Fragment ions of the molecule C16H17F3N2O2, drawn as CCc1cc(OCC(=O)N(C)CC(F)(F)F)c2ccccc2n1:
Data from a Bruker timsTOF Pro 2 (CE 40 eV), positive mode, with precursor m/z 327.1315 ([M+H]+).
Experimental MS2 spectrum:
productMz = [76.056, 77.020, 92.031, 94.047, 104.051, 112.037, 126.053, 154.048, 173.084, 174.092, 186.092, 327.132]
rel_int = [0.04, 0.03, 0.10, 0.11, 0.10, 0.39, 0.60, 1.00, 0.05, 0.08, 0.08, 0.13]
